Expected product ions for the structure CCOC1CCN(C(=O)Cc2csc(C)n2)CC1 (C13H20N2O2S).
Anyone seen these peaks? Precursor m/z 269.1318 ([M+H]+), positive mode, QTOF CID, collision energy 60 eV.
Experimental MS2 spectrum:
strong (>30%): 70.995 112.022 [C5H6NS+]
medium (5-30%): 84.081 [C5H10N+]
weak (<5%): 140.016 [C6H6NOS+]
CCS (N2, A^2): 163.7
